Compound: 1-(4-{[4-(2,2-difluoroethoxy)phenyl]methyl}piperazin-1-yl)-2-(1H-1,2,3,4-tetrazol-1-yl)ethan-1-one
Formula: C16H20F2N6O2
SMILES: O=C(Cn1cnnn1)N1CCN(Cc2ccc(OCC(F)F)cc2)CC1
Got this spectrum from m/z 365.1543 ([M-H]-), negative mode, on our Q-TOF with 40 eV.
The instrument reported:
[106.0452, 52] | [118.0307, 36] | [119.0467, 26] | [119.0501, 75] | [129.0345, 35] | [134.0584, 108] | [134.0620, 68] | [146.0613, 159] | [189.1026, 999] | [235.1240, 26]
